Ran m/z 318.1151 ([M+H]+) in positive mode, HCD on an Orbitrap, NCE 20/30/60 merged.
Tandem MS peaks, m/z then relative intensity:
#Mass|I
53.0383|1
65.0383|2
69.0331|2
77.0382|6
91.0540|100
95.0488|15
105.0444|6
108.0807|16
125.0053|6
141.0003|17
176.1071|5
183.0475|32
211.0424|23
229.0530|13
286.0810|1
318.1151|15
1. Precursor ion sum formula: C17H20NO3S+
2. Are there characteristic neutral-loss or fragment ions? 91.0540 = benzyl/tropylium, 77.0382 = phenyl
3. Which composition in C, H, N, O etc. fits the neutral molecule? C17H19NO3S
4. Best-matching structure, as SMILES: O=C(CCCS(=O)(=O)c1ccccc1)NCc1ccccc1
